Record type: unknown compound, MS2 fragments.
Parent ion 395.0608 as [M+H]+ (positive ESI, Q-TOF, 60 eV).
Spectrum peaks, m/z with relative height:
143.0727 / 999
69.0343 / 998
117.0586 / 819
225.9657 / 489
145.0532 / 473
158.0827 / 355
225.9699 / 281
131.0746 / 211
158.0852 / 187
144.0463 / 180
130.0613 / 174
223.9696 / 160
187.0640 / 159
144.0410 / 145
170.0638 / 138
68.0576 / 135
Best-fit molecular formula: C17H19BrN2O4
Any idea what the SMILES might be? O=C(CC1CCOC1)NC(Cc1c[nH]c2ccc(Br)cc12)C(=O)O
